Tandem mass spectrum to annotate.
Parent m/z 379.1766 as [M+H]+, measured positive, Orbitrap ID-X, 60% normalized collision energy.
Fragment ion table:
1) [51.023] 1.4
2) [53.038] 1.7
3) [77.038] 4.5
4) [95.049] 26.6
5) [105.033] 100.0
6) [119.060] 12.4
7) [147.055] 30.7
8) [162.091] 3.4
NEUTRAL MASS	378.1692
PRECURSOR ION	C21H23N4O3+
FRAGMENTS	147.055 C8H7N2O+; 105.033 C7H5O+; 95.049 C6H7O+
DIAGNOSTIC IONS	105.033 = benzoyl, 77.038 = phenyl
FORMULA	C21H22N4O3
RDBE	13
GROUPS	amide; benzene ring; imidazole
SMILES	O=C(Cn1c(=O)[nH]c2ccccc21)N1CCCN(C(=O)c2ccccc2)CC1
